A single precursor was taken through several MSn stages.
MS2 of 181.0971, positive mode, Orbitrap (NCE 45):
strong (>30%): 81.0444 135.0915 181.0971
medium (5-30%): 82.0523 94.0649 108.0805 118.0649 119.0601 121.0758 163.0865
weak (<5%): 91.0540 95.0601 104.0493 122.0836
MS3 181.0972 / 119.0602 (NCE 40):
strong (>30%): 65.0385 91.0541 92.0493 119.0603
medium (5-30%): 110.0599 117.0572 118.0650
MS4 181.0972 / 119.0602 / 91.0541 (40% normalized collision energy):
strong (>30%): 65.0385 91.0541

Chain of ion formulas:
C9H13N2O2+, minus C2H6O2 gives C7H7N2+, minus N2 gives C7H7+
Identify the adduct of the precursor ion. [M+H]+. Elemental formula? C9H12N2O2. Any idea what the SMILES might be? n1cc2n(c1)CCC(CC(=O)O)C2.
